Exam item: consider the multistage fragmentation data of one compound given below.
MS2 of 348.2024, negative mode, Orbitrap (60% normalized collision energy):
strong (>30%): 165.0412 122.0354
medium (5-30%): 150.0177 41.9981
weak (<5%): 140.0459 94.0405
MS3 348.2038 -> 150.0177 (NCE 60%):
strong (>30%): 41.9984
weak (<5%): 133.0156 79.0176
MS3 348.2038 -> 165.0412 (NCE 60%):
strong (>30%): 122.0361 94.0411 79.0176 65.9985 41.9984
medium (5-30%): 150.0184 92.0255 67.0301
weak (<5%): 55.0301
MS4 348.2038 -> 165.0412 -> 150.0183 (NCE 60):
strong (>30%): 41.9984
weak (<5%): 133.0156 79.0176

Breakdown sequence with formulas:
C17H26N5O3- -(C12H24NO)-> C5H2N4O2-
C17H26N5O3- -(C11H21NO)-> C6H5N4O2- -(CH3)-> C5H2N4O2-
{"adduct": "[M-H]-", "formula": "C17H27N5O3", "smiles": "CC(C)CN(CC(C)C)C(=O)CCn1c(=O)c2[nH]cnc2n(C)c1=O"}
